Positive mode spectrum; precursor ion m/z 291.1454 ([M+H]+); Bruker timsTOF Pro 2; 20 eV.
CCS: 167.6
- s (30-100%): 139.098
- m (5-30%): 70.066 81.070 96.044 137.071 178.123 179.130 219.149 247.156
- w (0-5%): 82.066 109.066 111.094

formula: C14H18N4O3
precursor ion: C14H19N4O3+
fragments: 247.156 C13H19N4O+; 139.098 C6H11N4+; 81.070 C6H9+
smiles: C1C=CCCC1C(=O)N1CCC(n2cc(C(=O)O)nn2)C1
